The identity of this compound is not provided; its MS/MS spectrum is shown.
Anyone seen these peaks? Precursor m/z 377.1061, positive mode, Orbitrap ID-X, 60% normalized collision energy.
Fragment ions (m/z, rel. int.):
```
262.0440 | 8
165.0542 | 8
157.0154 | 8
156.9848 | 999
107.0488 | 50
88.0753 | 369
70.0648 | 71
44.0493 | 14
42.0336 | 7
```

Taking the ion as [M+H]+, the neutral mass is 377.1061 - 1.0073 = 376.0988 Da.
Of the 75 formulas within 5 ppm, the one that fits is C19H18ClFN2O3 (-0.5 ppm, RDBE 11).
Observed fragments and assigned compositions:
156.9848 C7H3ClFO+, loss of C12H16N2O2
88.0753 C4H10NO+, loss of C15H9ClFNO2
70.0648 C4H8N+, loss of C15H11ClFNO3
Substructure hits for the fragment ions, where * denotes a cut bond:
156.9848 *C(=O)c1ccc(F)cc1Cl
88.0753 *N1CCOCC1
Identified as O=C(Nc1ccc(CC(=O)N2CCOCC2)cc1)c1ccc(F)cc1Cl (molecular formula C19H18ClFN2O3).
